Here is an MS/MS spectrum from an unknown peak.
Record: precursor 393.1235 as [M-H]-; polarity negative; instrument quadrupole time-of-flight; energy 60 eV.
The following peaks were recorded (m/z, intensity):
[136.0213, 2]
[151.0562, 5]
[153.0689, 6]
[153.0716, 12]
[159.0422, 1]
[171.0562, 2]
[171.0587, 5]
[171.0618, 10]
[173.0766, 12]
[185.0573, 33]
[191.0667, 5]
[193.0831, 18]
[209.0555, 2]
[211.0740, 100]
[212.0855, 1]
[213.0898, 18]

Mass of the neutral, [M-H]- basis: 393.1235 + 1.0073 = 394.1308 Da
Of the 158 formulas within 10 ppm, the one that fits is C20H18F4N2O2 (+0.9 ppm, RDBE 11).
Assign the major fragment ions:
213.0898 C12H12F3-, loss of C8H5FN2O2
211.0740 C12H10F3-, loss of C8H7FN2O2
193.0831 C12H11F2-, loss of C8H6F2N2O2
185.0573 C10H8F3-, loss of C10H9FN2O2
173.0766 C12H10F-, loss of C8H7F3N2O2
Answer: C20H18F4N2O2, NC(=O)c1cc(NC(=O)C2(c3cccc(C(F)(F)F)c3)CCCC2)ccc1F
